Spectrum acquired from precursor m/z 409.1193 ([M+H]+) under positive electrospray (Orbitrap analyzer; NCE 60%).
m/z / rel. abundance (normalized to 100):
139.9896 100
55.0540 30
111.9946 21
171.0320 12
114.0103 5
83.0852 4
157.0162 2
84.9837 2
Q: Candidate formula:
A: C19H22Cl2N4O2
Q: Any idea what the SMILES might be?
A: CC(C)CC(CN(C)C(=O)c1ccncc1Cl)NC(=O)c1ccncc1Cl
